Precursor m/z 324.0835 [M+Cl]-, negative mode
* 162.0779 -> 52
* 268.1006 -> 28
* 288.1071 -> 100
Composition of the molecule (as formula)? C11H14F3N5O
Which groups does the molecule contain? alcohol; pyrazole; pyrimidine; trifluoromethyl
SMILES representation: Cc1nc(NC(CO)CC(F)(F)F)c2cnn(C)c2n1
Instrument: Orbitrap ID-X
Which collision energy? NCE 20%
